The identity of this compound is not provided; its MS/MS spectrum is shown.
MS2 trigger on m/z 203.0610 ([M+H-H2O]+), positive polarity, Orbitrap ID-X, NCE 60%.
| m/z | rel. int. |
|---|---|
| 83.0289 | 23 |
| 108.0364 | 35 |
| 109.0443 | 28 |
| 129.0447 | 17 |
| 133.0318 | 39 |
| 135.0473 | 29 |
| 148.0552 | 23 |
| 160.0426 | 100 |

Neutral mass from [M+H-H2O]+: 203.0610 + 17.0033 = 220.0643 Da.
5 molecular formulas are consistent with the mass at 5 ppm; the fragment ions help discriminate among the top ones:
C11H9FN2O2 -2.4 ppm, 100%
C14H8N2O +2.8 ppm, 6%
C12H13O2P -4.7 ppm, 34%
For C11H9FN2O2, m/z 108.0364 corresponds to C7H5F+; C12H13O2P offers no such fragment.
Fragment-based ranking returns C11H9FN2O2; error = -2.4 ppm, RDBE = 8.
Can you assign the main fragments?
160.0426 C9H5FN2+, loss of C2H3O
109.0443 C7H6F+, loss of C4H2N2O; fluorobenzyl
108.0364 C7H5F+, loss of C4H3N2O
Conclusion: 1-(4-fluoro-2-methylphenyl)-1H-pyrazole-3-carboxylic acid, C11H9FN2O2, Cc1cc(F)ccc1-n1ccc(C(=O)O)n1.
